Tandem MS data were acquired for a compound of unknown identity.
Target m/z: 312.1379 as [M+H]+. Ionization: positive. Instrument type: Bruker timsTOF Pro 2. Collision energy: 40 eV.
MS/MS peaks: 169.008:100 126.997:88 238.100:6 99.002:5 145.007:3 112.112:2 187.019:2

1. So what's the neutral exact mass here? 311.1304
2. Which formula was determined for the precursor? C14H22N3O3S+
3. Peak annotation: 238.100 C11H16N3OS+, 169.008 C6H5N2O2S+, 126.997 C4H3N2OS+, 99.002 C3H3N2S+
4. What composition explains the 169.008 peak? C6H5N2O2S+
5. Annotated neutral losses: C3H6O2 (C3H6O2 (methyl acetate or propionic acid)) to 238.100
6. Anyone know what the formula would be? C14H21N3O3S
7. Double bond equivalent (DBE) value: 6
8. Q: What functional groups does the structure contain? amide; methoxy; thiazole
9. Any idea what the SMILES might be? COCC1CCCCN(C(=O)c2csc(NC(C)=O)n2)C1
